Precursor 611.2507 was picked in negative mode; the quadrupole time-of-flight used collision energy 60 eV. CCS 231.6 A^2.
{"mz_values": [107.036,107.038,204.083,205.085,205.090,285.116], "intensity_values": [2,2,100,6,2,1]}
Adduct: [2M-H]-
Formula: C15H16F2N4O
Fragments: 204.083 C12H11FNO-
Smiles: O=C(NCc1nnc[nH]1)C1(c2ccc(F)cc2F)CCCC1
